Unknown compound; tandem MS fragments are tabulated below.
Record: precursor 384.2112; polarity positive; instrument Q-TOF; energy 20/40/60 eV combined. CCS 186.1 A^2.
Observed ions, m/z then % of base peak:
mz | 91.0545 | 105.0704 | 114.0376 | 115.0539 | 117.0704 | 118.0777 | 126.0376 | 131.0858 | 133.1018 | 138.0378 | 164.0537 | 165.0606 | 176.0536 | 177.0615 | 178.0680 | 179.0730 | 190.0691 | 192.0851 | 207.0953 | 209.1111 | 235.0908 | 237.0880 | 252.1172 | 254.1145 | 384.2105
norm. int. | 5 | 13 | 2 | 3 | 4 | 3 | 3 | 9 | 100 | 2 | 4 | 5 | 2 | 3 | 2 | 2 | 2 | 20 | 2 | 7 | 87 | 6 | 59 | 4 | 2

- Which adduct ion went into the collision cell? [M+H]+
- What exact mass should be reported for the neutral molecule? 383.2031
- Determine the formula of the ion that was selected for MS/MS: C22H30N3OS+
- Major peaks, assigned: 252.1172 C12H18N3OS+; 235.0908 C12H15N2OS+; 209.1111 C11H17N2S+; 192.0851 C11H14NS+; 133.1018 C10H13+; 131.0858 C10H11+; 105.0704 C8H9+; 91.0545 C7H7+
- Give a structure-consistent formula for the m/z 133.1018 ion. C10H13+
- Neutral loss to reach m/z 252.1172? C10H12
- Diagnostic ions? 91.0545 = benzyl/tropylium
- Which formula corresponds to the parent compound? C22H29N3OS
- Index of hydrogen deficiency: 10
- What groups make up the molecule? urea, benzene ring, piperidine, thiazole
- Propose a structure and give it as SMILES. Cc1ccc(C(C)NC(=O)N2CCC(c3nc4c(s3)CCC4)CC2)cc1C
